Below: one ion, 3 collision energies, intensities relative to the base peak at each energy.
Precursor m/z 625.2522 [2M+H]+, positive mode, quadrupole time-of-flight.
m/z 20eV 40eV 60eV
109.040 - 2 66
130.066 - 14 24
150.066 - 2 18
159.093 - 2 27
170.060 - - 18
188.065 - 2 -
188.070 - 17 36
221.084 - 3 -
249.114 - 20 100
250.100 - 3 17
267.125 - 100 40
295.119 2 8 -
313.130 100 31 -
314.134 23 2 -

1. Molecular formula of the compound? C16H16N4O3
2. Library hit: 3-(1H-indol-3-yl)-2-[(5-methyl-1H-pyrazol-3-yl)formamido]propanoic acid
3. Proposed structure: Cc1cc(C(=O)NC(Cc2c[nH]c3ccccc23)C(=O)O)n[nH]1
